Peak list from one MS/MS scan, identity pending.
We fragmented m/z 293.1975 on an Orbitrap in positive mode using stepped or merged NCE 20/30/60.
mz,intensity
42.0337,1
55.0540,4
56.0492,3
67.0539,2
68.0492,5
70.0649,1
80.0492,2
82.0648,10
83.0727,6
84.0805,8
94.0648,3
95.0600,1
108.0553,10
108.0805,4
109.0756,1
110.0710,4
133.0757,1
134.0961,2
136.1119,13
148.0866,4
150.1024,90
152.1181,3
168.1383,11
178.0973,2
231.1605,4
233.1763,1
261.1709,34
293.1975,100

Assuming [M+H]+, subtracting the adduct gives 293.1975 - 1.0073 = 292.1902 Da for the neutral.
Note: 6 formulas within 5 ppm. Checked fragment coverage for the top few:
C15H24N4O2 +1.0 ppm, 100%
C8H24N10S -1.3 ppm, 25%
C12H25FN4O3 -2.9 ppm, 39%
The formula C15H24N4O2 best accounts for the observed fragments, at +1.0 ppm and RDBE 6.
With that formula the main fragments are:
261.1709 C14H21N4O+, loss of methanol (CH4O)
168.1383 C10H18NO+, loss of C5H7N3O
150.1024 C8H12N3+, loss of C7H13NO2
136.1119 C9H14N+, loss of C6H11N3O2
108.0553 C5H6N3+, loss of C10H19NO2
Proposed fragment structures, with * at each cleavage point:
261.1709 *C1CCCN(C2CCCN(c3cnn(C)c3)C2=O)C1
168.1383 *CCCC(*)N1CCCC(OC)C1
108.0553 *CN(*)c1cnn(C)c1
Result: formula C15H24N4O2, SMILES Cn1cc(N2CCCC(N3CCCC(OC)C3)C2=O)cn1
